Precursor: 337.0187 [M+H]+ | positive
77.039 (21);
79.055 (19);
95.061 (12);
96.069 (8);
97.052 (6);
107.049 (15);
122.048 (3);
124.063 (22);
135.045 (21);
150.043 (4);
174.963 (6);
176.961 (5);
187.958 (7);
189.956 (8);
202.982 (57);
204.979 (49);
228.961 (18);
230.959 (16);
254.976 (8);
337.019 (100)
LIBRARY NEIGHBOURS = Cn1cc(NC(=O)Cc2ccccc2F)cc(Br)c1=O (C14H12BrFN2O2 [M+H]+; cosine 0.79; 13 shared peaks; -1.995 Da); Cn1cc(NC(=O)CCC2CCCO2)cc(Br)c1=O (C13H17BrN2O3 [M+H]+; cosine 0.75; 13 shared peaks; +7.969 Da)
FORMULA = C14H13BrN2O3
SMILES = Cn1cc(NC(=O)C2CC2c2ccco2)cc(Br)c1=O
INSTRUMENT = Bruker timsTOF Pro 2
COLLISION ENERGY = stepped 20/40/60 eV
CCS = 174.0
